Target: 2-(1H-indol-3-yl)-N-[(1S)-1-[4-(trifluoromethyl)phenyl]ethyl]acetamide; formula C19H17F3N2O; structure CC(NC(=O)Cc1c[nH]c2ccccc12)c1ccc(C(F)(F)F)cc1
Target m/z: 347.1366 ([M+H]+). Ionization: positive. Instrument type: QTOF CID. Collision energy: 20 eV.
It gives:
s, > 30 %	130.0660; 175.0873 [C10H11N2O+]; 347.1374 [C19H18F3N2O+]
m, 5–30 %	173.0580 [C9H8F3+]; 158.0610 [C10H8NO+]
w, ≤ 5 %	302.1157; 299.1358 [C18H17F2N2+]; 190.0842 [C9H11F3N+]
CCS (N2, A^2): 181.8
